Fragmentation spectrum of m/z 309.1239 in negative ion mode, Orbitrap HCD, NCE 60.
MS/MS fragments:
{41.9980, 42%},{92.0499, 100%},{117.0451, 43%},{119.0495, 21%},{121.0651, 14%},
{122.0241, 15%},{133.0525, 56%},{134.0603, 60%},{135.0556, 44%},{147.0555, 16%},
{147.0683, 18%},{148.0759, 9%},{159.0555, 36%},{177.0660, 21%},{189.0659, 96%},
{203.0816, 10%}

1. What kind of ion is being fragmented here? [M-H]-
2. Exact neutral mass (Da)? 310.1317
3. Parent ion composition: C18H17N2O3-
4. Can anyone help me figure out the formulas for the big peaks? 189.0659 C10H9N2O2-, 159.0555 C9H7N2O-, 135.0556 C7H7N2O-, 134.0603 C8H8NO-, 133.0525 C8H7NO-, 117.0451 C7H5N2-, 92.0499 C6H6N-, 41.9980 CNO-
5. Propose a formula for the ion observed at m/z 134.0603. C8H8NO-
6. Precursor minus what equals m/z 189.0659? C8H8O
7. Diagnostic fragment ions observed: 41.9980 = cyanate
8. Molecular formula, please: C18H18N2O3
9. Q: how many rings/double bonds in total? 11
10. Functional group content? amide; benzene ring
11. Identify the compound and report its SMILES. CC(=O)Nc1ccc(C(=O)NCC2COc3ccccc32)cc1
12. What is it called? N-[(2,3-dihydro-1-benzofuran-3-yl)methyl]-4-acetamidobenzamide
